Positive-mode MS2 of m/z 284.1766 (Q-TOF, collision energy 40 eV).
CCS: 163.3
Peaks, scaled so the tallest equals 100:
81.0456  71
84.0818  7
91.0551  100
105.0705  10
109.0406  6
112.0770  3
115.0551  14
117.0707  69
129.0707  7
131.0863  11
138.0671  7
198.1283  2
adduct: [M+H]+
formula: C17H21N3O
smiles: c1ccn(CC(=O)N2CCCC2CCc2ccccc2)n1
